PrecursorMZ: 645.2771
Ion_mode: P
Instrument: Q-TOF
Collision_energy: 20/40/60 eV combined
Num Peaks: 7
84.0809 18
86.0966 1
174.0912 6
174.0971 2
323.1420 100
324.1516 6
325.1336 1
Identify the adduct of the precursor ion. [2M+H]+
Provide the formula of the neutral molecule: C16H22N2O3S
Which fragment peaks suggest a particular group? 84.0809 = tetrahydropyridinium (piperidine type)
Predicted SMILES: O=C(Nc1cccc(S(=O)(=O)N2CCCCC2)c1)C1CCC1
